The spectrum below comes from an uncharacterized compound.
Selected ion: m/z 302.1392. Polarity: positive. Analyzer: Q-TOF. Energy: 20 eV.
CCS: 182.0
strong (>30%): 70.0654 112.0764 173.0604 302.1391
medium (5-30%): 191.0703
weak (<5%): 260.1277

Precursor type [M+H]+; M(neutral) = 302.1392 - 1.0073 = 301.1319 Da.
Formula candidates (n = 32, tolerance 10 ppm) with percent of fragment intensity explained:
C10H19N7O2S -0.6 ppm, 100%
C8H21FN5O4P +1.3 ppm, 100%
C17H19NO4 +1.7 ppm, 100%
C15H16FN5O -6.5 ppm, 94%
C10H16FN7O3 +6.8 ppm, 100%
Parsimony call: C17H19NO4 (+1.7 ppm, RDBE 9) beats C10H19N7O2S, which covers the fragments equally but needs more heteroatom kinds.
MS2 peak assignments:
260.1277 C15H18NO3+, loss of ketene (C2H2O)
191.0703 C11H11O3+, loss of C6H9NO
173.0604 C11H9O2+, loss of C6H11NO2
112.0764 C6H10NO+, loss of C11H10O3
70.0654 C4H8N+, loss of C13H12O4; pyrrolinium (proline/pyrrolidine immonium)
Pieces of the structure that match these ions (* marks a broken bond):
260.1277 *N1CCC(OC(=O)c2cc3cc(C)c(C)cc3o2)C1
191.0703 *OC(=O)c1cc2cc(C)c(C)cc2o1
173.0604 *C(=O)c1cc2cc(C)c(C)cc2o1
112.0764 *C1CCN(C(C)=O)C1
Match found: C17H19NO4 / CC(=O)N1CCC(OC(=O)c2cc3cc(C)c(C)cc3o2)C1
